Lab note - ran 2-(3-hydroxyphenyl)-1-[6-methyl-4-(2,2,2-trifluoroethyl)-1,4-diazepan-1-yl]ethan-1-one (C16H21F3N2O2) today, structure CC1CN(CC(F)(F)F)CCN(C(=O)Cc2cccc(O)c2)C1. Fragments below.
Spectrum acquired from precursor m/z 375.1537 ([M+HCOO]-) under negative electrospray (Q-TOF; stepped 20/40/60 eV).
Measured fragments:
# 30-100%
329.148
# 5-30%
309.143 / 289.137 / 269.130 / 107.050 / 133.028
# 0-5%
176.071 / 241.135
Collision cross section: 178.1
